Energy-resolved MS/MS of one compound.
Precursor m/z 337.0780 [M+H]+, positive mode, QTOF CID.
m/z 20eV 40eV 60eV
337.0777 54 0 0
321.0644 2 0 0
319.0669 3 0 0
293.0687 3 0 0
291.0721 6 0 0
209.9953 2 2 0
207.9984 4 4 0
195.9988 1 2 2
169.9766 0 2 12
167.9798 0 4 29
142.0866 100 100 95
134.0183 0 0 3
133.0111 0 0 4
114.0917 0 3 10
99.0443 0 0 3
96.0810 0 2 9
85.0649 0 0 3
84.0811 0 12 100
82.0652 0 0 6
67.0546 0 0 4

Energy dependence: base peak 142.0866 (C7H12NO2+) at low CE -> 84.0811 (C5H10N+) at high CE.
1. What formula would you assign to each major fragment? 142.0866 C7H12NO2+, 84.0811 C5H10N+
2. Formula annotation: C16H17ClN2O2S
3. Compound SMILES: CC1(C(=O)O)CCN(Cc2nc(-c3cccc(Cl)c3)cs2)C1
